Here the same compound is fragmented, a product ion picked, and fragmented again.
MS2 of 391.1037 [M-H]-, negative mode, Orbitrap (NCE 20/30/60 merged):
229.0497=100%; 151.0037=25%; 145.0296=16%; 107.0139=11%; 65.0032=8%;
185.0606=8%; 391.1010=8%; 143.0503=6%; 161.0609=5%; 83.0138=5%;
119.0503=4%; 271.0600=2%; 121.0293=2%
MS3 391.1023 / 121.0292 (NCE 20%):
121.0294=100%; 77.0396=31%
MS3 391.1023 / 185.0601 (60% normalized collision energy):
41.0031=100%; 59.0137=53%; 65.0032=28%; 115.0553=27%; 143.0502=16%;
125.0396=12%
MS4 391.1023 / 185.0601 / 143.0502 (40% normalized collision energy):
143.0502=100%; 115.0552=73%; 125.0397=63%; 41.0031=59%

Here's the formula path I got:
C19H19O9-, minus C12H14O7 gives C7H5O2-
C19H19O9-, minus C7H10O7 gives C12H9O2-, minus C2H2O gives C10H7O-
1. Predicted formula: C19H20O9
2. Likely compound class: Organic oxygen compounds > Organooxygen compounds > Carbohydrates and carbohydrate conjugates
3. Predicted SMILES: O=C(c1ccccc1)c1c(O)cc(O)cc1OC1OC(CO)C(O)C(O)C1O
4. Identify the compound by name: garcimangosone D
5. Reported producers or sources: Asemeia floribunda, Hypericum thasium, among others
